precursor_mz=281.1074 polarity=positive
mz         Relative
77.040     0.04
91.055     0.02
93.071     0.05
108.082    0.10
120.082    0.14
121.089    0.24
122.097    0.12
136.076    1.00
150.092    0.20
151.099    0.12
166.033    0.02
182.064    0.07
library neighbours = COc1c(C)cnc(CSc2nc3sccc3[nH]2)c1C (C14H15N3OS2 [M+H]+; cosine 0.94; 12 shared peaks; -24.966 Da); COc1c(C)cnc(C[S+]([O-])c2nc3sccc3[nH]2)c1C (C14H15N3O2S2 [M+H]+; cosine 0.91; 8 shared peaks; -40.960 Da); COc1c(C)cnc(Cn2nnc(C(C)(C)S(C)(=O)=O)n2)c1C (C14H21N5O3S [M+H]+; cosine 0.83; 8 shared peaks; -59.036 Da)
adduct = [M+H]+
neutral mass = 280.0994
candidate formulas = C12H16N4O2S (+2.6 ppm), C10H18FN2O4P (+4.6 ppm), C14H17ClN2O2 (+8.1 ppm); 29 CHNOPSFCl formulas within 10 ppm
formula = C12H16N4O2S
smiles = O=c1[nH]nc(SCc2ncc(C)c(OC)c2C)n1C
instrument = Bruker timsTOF Pro 2
collision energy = 40 eV
ccs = 163.8
